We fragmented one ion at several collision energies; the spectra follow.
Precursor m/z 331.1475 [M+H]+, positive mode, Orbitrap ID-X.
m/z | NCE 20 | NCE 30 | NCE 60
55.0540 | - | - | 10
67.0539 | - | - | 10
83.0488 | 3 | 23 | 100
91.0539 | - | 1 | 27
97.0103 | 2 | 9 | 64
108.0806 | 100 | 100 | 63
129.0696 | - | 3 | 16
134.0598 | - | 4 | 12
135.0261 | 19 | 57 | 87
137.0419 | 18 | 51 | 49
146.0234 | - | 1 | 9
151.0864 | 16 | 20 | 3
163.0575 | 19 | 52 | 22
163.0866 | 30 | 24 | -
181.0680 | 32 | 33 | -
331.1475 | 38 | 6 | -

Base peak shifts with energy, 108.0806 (C7H10N+) first, then 83.0488 (C5H7O+) at the top of the ramp.
Write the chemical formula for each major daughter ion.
181.0680 C10H13OS+, 163.0866 C9H11N2O+, 163.0575 C10H11S+, 151.0864 C8H11N2O+, 137.0419 C8H9S+, 135.0261 C8H7S+, 134.0598 C8H8NO+, 108.0806 C7H10N+
Suggest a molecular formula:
C18H22N2O2S
Elucidated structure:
Cc1ccccc1NC(=O)NCC1(c2cccs2)CCOCC1
